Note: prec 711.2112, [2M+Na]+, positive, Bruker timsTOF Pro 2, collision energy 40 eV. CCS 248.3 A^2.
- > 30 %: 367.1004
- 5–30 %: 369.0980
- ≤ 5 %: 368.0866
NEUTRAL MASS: 344.1107
FORMULA: C17H17FN4OS
